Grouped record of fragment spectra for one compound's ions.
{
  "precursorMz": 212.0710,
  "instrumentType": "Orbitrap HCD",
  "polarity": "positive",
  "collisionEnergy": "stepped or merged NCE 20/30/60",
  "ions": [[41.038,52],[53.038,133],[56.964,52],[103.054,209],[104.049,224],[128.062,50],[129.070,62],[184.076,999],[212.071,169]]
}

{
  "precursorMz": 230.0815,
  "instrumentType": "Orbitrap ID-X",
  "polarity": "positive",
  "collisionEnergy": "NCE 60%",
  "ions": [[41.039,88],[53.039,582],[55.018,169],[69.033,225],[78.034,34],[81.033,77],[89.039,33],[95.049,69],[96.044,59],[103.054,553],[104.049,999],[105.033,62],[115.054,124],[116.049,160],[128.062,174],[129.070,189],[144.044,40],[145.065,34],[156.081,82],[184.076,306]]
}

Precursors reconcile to 229.0743 from 212.0710 as [M+H-H2O]+, 229.0742 from 230.0815 as [M+H]+.
Question: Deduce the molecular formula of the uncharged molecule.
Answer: C13H11NO3
Question: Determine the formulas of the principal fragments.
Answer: from the [M+H-H2O]+ precursor, 184.076 C12H10NO+, 41.038 C3H5+
Question: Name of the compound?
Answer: 5-CYCLOPROPYL-2-PHENYL-1,3-OXAZOLE-4-CARBOXYLIC ACID
Question: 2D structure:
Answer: O=C(O)c1nc(-c2ccccc2)oc1C1CC1
